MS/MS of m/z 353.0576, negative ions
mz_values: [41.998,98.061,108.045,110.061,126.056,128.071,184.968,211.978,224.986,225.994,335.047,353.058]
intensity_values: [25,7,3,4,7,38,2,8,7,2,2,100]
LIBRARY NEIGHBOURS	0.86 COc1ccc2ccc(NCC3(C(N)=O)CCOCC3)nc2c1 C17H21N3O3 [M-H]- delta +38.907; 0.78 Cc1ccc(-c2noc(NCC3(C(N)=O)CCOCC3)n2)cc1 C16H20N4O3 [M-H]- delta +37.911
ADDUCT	[M-H]-
CANDIDATE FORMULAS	C15H16Cl2N4O2 (-0.4 ppm), C8H17F3N4O4S2 (+1.5 ppm), C19H15FN2S2 (-3.4 ppm), C13H14N4O6S (+4.2 ppm), C12H15N6O3PS (-4.3 ppm); 72 CHNOPSFCl formulas within 5 ppm
FORMULA	C15H16Cl2N4O2
FRAGMENTS	211.978 C8H4Cl2N3-; 128.071 C6H10NO2-; 41.998 CNO-
DIAGNOSTIC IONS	41.998 = cyanate
SMILES	NC(=O)C1(CNc2cnc3cc(Cl)c(Cl)cc3n2)CCOCC1
INSTRUMENT	Orbitrap ID-X
COLLISION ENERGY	stepped or merged NCE 20/45/60
